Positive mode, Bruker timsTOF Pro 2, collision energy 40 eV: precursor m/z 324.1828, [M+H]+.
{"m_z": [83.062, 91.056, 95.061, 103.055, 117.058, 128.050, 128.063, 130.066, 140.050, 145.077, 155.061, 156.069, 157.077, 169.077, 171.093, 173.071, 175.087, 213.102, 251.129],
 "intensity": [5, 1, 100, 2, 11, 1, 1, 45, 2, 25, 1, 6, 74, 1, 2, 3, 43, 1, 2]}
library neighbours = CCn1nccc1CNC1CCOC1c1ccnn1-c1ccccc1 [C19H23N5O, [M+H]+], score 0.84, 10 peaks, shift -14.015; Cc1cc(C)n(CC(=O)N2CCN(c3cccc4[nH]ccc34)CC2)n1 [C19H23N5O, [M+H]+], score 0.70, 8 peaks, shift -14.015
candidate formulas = C18H21N5O (+2.8 ppm), C10H22F5N5O (+3.3 ppm), C12H23F2N5O3 (-4.2 ppm), C15H25N5OS (-7.6 ppm); 21 CHNOPSFCl formulas within 10 ppm
formula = C18H21N5O
groups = secondary amine; benzene ring; pyrazole
smiles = Cn1nccc1CNC1CCOC1c1ccnn1-c1ccccc1
